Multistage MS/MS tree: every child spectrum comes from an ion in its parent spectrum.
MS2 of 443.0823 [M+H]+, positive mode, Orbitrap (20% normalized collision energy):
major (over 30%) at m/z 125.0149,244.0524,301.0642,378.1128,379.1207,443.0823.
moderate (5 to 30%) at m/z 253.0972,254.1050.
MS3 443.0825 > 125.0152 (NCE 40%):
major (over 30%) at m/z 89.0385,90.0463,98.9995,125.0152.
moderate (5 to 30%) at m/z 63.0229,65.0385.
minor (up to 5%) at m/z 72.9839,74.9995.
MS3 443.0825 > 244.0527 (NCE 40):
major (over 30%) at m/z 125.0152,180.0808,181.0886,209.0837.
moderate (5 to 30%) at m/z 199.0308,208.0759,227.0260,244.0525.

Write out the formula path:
C22H20ClN2O4S+ -(C15H14N2O4S)-> C7H6Cl+
- Give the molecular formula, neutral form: C22H19ClN2O4S
- In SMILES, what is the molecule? Cc1ccc2c(c1)N(C)C(=O)c1cc(NS(=O)(=O)Cc3ccccc3Cl)ccc1O2
